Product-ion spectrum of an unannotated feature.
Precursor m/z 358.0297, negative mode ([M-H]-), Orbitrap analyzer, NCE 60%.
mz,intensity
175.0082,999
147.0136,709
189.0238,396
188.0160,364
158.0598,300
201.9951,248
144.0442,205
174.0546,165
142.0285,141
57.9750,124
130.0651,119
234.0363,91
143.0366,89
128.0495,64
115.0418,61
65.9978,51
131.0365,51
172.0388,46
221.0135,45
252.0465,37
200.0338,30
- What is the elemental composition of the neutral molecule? C18H14ClNO3S
- Proposed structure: COC(=O)C1C(=O)c2ccccc2N=C1SCc1ccccc1Cl
- So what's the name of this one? methyl 2-{[(2-chlorophenyl)methyl]sulfanyl}-4-oxo-1,4-dihydroquinoline-3-carboxylate
